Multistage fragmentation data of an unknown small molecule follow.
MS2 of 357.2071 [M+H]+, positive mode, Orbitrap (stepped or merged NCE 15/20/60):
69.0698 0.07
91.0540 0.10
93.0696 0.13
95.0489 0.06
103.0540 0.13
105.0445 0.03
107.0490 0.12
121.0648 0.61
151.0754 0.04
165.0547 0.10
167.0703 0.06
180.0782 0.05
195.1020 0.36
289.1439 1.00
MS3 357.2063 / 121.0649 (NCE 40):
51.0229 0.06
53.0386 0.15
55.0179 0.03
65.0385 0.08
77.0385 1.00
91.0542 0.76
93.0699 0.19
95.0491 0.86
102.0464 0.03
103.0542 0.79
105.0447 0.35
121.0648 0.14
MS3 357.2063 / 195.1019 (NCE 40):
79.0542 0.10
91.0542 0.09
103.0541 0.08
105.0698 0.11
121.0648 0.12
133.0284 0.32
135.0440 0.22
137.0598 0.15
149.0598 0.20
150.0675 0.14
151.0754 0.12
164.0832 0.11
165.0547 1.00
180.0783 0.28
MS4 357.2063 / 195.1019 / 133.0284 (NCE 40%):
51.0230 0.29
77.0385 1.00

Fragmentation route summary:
C22H29O4+, minus C14H20O3 gives C8H9O+
C22H29O4+, minus C11H14O gives C11H15O3+, minus C3H10O gives C8H5O2+
formula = C22H28O4
smiles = CC(C)=CCOc1ccc(CCc2cc(OC)c(OC)c(OC)c2)cc1
